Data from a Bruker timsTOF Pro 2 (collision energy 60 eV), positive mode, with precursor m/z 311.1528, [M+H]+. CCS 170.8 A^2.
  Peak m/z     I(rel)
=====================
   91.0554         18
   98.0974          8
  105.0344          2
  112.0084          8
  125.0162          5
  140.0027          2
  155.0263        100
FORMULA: C16H23ClN2O2
SMILES: CNCC1CCCN(C(=O)Cc2ccc(OC)cc2Cl)C1
